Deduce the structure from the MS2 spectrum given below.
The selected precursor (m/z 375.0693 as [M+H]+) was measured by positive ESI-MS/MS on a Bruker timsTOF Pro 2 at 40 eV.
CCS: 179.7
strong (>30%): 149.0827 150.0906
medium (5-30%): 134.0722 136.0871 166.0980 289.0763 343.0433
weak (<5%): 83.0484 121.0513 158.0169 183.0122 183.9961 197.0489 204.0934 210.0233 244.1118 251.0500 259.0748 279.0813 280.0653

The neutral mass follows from [M+H]+ as 375.0693 - 1.0073 = 374.0620 Da.
Accurate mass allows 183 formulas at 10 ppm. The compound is C14H16ClFN4O3S (+1.2 ppm, 8 rings plus double bonds).
Taking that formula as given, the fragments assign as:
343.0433 C13H13ClFN4O2S+, loss of methanol (CH4O)
166.0980 C8H12N3O+, loss of C6H5ClFNO2S
136.0871 C7H10N3+, loss of C7H7ClFNO3S
Annotation: COCc1nc2n(n1)CCCC2NS(=O)(=O)c1cccc(Cl)c1F, C14H16ClFN4O3S
